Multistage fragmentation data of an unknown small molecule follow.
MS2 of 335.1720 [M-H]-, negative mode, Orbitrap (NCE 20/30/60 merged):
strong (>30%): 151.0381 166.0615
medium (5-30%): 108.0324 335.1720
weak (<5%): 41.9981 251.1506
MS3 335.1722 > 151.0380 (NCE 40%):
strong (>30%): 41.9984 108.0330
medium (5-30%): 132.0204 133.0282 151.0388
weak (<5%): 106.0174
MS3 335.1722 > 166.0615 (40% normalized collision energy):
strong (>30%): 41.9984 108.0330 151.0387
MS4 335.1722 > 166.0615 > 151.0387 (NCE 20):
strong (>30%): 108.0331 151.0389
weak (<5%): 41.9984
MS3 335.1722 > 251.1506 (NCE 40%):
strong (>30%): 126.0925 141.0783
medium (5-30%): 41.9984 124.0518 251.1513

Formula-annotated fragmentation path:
C16H23N4O4- -(C10H18NO2)-> C6H5N3O2-
C16H23N4O4- -(C9H15NO2)-> C7H8N3O2- -(CH3)-> C6H5N3O2-
C16H23N4O4- -(C4H4O2)-> C12H19N4O2-
- Which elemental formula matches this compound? C16H24N4O4
- Write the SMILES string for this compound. COc1ncc(NC(=O)NC2CC(C)(C)OC2(C)C)cc1C(N)=O
